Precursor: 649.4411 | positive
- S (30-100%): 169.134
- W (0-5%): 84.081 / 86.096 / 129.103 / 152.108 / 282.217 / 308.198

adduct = [2M+H]+
formula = C16H28N4O3
groups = amide, lactam, urea, piperidine
smiles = CC(C)(C)C(NC(N)=O)C(=O)N1CCC(N2CCCC2=O)CC1
instrument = Bruker timsTOF Pro 2
collision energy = 60 eV
ccs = 241.7
